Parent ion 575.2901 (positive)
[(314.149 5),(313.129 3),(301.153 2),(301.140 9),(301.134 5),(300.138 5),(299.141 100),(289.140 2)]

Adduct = [2M+Na]+
Neutral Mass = 276.1508
Formula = C12H24N2O3S
Precursor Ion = C24H48N4NaO6S2+
Instrument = Bruker timsTOF Pro 2
Collision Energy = 40 eV
Ccs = 237.8
